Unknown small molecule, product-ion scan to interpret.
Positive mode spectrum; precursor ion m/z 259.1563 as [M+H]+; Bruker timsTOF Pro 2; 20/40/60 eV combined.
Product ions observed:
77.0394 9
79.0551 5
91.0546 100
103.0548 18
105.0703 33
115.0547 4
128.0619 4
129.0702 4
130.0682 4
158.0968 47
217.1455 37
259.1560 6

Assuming [M+H]+, subtracting the adduct gives 259.1563 - 1.0073 = 258.1490 Da for the neutral.
Elemental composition C14H18N4O (+3.7 ppm, RDBE 8), picked from 11 formulas within 10 ppm.
With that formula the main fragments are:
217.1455 C12H17N4+, loss of ketene (C2H2O)
105.0703 C8H9+, loss of C6H10N4O
103.0548 C8H7+, loss of C6H12N4O
91.0546 C7H7+, loss of C7H12N4O; benzyl/tropylium
79.0551 C6H7+, loss of C8H12N4O
77.0394 C6H5+, loss of C8H14N4O; phenyl
Which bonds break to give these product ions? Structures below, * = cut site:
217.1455 *N(C)Cc1cn(CCc2ccccc2)nn1
105.0703 *CCc1ccccc1
103.0548 *CCc1ccccc1
91.0546 *Cc1ccccc1
Record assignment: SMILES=CC(=O)N(C)Cc1cn(CCc2ccccc2)nn1; formula=C14H18N4O
